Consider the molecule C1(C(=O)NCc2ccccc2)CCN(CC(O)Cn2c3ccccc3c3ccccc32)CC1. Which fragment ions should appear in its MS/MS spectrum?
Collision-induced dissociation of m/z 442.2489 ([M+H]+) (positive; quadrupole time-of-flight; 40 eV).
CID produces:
{"mass": [180.0815,335.1762,126.0918,206.0974,98.0968,442.2484,307.1813,231.1499],
 "i": [100,55,36,20,15,11,9,9],
 "assignment": ["C13H10N+","C21H23N2O2+","C7H12NO+","C15H12N+","C6H12N+","C28H32N3O2+","C20H23N2O+","C14H19N2O+"]}
Ion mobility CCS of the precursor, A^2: 210.4
